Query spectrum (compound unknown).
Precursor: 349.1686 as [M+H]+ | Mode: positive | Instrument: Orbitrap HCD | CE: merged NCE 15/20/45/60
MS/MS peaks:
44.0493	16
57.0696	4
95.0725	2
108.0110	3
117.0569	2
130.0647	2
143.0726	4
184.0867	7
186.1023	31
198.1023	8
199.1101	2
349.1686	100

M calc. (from [M+H]+): 349.1686 - 1.0073 = 348.1613 Da
Mass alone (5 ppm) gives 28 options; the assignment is C17H24N4O2S, error -1.9 ppm, RDBE 8.
Annotated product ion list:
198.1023 C12H12N3+, loss of C5H13NO2S
186.1023 C11H12N3+, loss of C6H13NO2S
184.0867 C11H10N3+, loss of C6H15NO2S
57.0696 C4H9+, loss of C13H16N4O2S; butyl cation
44.0493 C2H6N+, loss of C15H19N3O2S
Bond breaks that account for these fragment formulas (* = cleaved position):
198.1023 *Cn1nc(-c2ccccn2)cc1C1CC1
186.1023 *n1nc(-c2ccccn2)cc1C1CC1
184.0867 *n1nc(-c2ccccn2)cc1C1CC1
57.0696 *CCCC
So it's CCCCS(=O)(=O)NCCn1nc(-c2ccccn2)cc1C1CC1, which fits C17H24N4O2S.
